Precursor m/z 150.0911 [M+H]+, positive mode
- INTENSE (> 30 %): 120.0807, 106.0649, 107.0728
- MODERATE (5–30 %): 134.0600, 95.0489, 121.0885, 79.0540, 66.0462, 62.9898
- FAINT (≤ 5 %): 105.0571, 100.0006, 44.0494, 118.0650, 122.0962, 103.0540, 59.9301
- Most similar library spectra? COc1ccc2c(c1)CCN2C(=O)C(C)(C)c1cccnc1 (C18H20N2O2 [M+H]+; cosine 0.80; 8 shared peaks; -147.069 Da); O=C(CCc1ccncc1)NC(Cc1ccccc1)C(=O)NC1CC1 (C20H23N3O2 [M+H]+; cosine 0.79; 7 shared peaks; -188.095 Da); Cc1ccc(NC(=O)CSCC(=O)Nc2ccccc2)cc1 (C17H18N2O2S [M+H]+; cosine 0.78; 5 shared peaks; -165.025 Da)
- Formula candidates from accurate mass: C9H11NO (-1.6 ppm)
- From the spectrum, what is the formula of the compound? C9H11NO
- How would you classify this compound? Benzoyl derivatives
- Which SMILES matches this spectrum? CN(C)c1ccc(C=O)cc1
- What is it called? 4-(DIMETHYLAMINO)BENZALDEHYDE
- MS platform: Orbitrap ID-X
- Collision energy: NCE 60
